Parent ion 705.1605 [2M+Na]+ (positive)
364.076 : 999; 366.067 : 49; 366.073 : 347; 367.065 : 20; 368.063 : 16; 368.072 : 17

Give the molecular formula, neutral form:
C16H20ClNO3S
Instrument:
Bruker timsTOF Pro 2
Energy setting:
40 eV
CCS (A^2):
256.8
